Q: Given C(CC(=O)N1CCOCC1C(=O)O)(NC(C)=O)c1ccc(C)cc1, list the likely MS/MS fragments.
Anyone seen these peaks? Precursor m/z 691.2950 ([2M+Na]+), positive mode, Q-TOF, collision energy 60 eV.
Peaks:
244.0955	100
121.0755	5
145.0646	5
82.0273	3
182.1016	3
185.0594	3
162.0921	3
Ion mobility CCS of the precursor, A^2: 266.5
